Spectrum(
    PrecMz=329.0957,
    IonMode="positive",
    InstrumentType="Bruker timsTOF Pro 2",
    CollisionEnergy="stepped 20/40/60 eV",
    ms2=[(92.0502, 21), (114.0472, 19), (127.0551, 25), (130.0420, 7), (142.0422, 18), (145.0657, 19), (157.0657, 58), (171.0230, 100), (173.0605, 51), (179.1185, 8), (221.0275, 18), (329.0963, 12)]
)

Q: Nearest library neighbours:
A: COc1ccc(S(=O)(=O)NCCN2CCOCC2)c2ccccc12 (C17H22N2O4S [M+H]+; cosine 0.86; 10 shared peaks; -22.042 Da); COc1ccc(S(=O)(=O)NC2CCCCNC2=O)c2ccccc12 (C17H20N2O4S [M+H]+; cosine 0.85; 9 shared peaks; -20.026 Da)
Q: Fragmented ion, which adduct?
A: [M+H]+
Q: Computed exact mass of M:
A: 328.0882
Q: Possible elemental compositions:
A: C17H16N2O3S (+0.8 ppm), C10H13FN8O2S (+5.5 ppm), C7H17ClF4N6S (+7.4 ppm), C14H20N2O3S2 (-9.5 ppm); 78 CHNOPSFCl formulas within 10 ppm
Q: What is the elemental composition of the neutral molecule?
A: C17H16N2O3S
Q: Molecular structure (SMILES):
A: O(C)c1ccc(S(=O)(=O)NCc2ccccn2)c2ccccc12
